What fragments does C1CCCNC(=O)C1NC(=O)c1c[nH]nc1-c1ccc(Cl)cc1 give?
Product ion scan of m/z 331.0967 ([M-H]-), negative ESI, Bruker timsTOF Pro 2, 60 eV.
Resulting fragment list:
#mz I
177.0217 100
176.0138 20
202.0163 10
Collision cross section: 184.1
